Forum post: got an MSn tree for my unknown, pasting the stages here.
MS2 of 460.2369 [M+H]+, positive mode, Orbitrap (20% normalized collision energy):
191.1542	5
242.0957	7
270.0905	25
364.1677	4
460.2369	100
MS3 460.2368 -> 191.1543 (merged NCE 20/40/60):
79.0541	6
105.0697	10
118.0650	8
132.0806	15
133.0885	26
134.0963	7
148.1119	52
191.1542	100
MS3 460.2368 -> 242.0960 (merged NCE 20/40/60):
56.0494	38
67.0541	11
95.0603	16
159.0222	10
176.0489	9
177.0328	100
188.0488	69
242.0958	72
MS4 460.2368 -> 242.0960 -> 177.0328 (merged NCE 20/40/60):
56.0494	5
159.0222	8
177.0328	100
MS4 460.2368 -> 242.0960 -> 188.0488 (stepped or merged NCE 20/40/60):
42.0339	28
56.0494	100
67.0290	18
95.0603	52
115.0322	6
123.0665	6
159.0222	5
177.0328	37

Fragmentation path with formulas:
C23H34N5O3S+ -(C11H15N3O3S)-> C12H19N2+
C23H34N5O3S+ -(C13H18N2O)-> C10H16N3O2S+ -(C4H6)-> C6H10N3O2S+
Formula	C23H33N5O3S
Smiles	CCn1cnc(S(=O)(=O)N2CCC(C(=O)N3CCN(c4cc(C)ccc4C)CC3)CC2)c1
Name	1-(2,5-DIMETHYLPHENYL)-4-{1-[(1-ETHYL-1H-IMIDAZOL-4-YL)SULFONYL]PIPERIDINE-4-CARBONYL}PIPERAZINE
